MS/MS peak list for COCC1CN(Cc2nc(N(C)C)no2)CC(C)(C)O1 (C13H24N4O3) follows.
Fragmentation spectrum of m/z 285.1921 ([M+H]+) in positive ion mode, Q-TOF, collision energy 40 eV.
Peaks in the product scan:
       MZ INTENSITY       ion
-----------------------------
  84.0814     0.160   C5H10N+
  85.0892     0.139   C5H11N+
  98.0970     0.527   C6H12N+
 114.0919     0.089  C6H12NO+
 127.0997     0.070  C5H11N4+
 140.1075     0.118  C8H14NO+
 144.1387     0.057  C8H18NO+
 172.1337     1.000 C9H18NO2+
